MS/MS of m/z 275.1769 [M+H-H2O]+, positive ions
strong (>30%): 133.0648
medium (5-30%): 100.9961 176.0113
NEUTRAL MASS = 292.1787
FORMULA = C16H24N2O3
FRAGMENTS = 133.0648 C9H9O+
GROUPS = methoxy; urea; benzene ring
SMILES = COCc1ccccc1CNC(=O)NC1CCOC(C)C1
INSTRUMENT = Bruker timsTOF Pro 2
COLLISION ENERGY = 20 eV
CCS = 163.6
